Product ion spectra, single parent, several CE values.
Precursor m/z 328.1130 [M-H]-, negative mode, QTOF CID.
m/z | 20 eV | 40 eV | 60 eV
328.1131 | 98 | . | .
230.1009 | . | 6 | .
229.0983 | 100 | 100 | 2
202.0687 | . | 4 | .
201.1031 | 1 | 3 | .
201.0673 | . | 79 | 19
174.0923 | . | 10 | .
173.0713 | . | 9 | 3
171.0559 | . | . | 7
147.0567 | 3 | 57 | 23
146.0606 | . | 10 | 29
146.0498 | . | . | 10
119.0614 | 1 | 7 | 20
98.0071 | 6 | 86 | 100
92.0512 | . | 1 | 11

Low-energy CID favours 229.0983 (C13H13N2O2-), whereas high-energy CID favours 98.0071 (C4H4NS-).
Q: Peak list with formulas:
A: 229.0983 C13H13N2O2-, 201.0673 C11H9N2O2-, 174.0923 C11H12NO-, 147.0567 C8H7N2O-, 146.0606 C9H8NO-, 146.0498 C8H6N2O-, 119.0614 C7H7N2-, 98.0071 C4H4NS-
Q: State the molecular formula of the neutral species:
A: C17H19N3O2S
Q: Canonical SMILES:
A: Cc1ncc(C(=O)NCc2cccc(NC(=O)C3CCC3)c2)s1
Q: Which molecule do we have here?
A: N-[(3-cyclobutaneamidophenyl)methyl]-2-methyl-1,3-thiazole-5-carboxamide
